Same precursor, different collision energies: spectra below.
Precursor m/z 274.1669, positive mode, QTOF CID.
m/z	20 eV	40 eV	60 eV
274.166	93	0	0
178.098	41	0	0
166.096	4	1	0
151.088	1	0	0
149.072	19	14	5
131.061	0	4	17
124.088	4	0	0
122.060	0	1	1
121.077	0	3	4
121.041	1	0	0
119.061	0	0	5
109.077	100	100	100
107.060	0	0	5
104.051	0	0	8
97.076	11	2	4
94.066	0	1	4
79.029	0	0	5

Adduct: [M+H]+
Formula: C14H19N5O
Smiles: Cc1c(CNC(=O)c2cncnc2C(C)C)cnn1C
Name: N-[(1,5-dimethyl-1H-pyrazol-4-yl)methyl]-4-(propan-2-yl)pyrimidine-5-carboxamide
